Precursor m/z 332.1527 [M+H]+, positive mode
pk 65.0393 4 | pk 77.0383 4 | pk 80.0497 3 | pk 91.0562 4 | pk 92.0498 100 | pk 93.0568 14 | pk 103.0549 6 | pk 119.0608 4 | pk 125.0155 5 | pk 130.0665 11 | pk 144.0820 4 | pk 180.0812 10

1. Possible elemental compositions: C11H21F4N5S (+0.1 ppm), C18H22ClN3O (+0.9 ppm), C19H17N5O (+6.4 ppm), C13H24F3NO3S (+7.6 ppm); 44 CHNOPSFCl formulas within 10 ppm
2. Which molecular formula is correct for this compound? C18H22ClN3O
3. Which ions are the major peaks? 130.0665 C9H8N+; 103.0549 C8H7+; 92.0498 C6H6N+
4. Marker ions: 125.0155 = chlorobenzyl, 91.0562 = benzyl/tropylium, 77.0383 = phenyl
5. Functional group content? secondary amine, tertiary amine, benzene ring, pyridine, morpholine, aryl chloride
6. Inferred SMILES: Clc1ccccc1C(CNCc1cccnc1)N1CCOCC1
7. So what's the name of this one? [2-(2-chlorophenyl)-2-(morpholin-4-yl)ethyl][(pyridin-3-yl)methyl]amine
8. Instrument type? Bruker timsTOF Pro 2
9. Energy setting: 60 eV
10. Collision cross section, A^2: 171.1
